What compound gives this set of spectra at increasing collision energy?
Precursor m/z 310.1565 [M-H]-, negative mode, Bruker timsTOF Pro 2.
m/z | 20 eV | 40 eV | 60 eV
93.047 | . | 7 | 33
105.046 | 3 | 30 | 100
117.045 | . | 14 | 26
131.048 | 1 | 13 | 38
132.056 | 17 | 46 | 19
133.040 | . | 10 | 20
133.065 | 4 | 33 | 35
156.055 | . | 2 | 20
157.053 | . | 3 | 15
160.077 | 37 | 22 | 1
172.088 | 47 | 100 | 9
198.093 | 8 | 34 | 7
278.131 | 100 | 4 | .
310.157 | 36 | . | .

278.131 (C17H16N3O-) rules the low-energy spectrum, and 105.046 (C6H5N2-) rules the high-energy one.
formula: C18H21N3O2
smiles: COC1CC(c2ncc[nH]2)N(CC2=Cc3ccccc3OC2)C1
name: 2-[(2S,4R)-1-[(2H-chromen-3-yl)methyl]-4-methoxypyrrolidin-2-yl]-1H-imidazole
